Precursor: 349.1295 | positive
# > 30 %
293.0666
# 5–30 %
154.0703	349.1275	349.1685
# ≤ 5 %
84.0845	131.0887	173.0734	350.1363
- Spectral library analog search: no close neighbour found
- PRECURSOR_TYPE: [M+Na]+
- Elemental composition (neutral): C16H23ClN2O3
- Predicted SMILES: Cn1cc(Cl)cc1C(=O)N1CCC(C)(C(=O)OC(C)(C)C)C1
- Instrument: Bruker timsTOF Pro 2
- Energy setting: stepped 20/40/60 eV
- Collision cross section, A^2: 187.4
